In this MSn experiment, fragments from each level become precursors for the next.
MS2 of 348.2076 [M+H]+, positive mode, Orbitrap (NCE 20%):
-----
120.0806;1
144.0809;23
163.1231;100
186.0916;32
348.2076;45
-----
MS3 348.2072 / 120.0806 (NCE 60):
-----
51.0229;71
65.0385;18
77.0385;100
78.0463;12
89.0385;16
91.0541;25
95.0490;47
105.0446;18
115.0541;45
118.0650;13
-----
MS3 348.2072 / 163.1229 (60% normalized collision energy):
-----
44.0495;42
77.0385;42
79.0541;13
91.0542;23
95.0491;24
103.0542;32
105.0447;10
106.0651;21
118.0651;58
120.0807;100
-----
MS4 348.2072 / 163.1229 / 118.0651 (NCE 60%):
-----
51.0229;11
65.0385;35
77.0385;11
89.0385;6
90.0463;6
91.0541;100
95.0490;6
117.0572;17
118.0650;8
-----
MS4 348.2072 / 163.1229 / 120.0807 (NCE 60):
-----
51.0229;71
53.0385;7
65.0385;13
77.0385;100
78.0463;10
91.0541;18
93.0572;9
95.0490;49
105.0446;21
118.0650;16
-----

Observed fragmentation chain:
C22H26N3O+, minus C14H16N2O gives C8H10N+
C22H26N3O+, minus C12H11NO gives C10H15N2+, minus C2H7N gives C8H8N+
C22H26N3O+, minus C12H11NO gives C10H15N2+, minus C2H5N gives C8H10N+
Formula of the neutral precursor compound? C22H25N3O. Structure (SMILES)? Cn1ccc2cc(CCC(=O)N3CCN(c4ccccc4)CC3)ccc21. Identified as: 3-(1-METHYL-1H-INDOL-5-YL)-1-(4-PHENYLPIPERAZIN-1-YL)PROPAN-1-ONE.
